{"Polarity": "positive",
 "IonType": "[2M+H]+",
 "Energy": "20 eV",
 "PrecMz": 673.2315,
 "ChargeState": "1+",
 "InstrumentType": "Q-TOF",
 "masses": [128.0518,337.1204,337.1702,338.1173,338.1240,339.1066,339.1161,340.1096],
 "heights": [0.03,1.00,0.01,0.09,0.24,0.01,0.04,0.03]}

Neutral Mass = 336.1119
Formula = C14H19F3N2O2S
Smiles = c1ccc(CCNC(=O)N2CCC(C(O)C(F)(F)F)CC2)s1
